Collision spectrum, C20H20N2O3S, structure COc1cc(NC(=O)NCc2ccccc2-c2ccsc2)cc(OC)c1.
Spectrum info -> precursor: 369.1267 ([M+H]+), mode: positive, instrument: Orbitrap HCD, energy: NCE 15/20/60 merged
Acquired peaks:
#m/z (Th) | Intensity
44.979 | 0.18
129.070 | 0.32
154.086 | 0.07
172.034 | 0.03
173.042 | 1.00
180.066 | 0.13
197.092 | 0.38
209.092 | 0.09
369.126 | 0.14
